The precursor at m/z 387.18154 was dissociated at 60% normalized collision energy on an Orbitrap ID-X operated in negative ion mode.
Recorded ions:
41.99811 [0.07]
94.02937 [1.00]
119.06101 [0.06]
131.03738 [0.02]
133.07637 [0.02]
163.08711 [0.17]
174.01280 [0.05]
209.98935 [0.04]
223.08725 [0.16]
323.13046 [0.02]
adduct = [M-H]-
formula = C23H24N4O2
smiles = Cc1ccc(Cc2ccccn2)cc1NC(=O)c1cncc(N2CCOCC2)c1
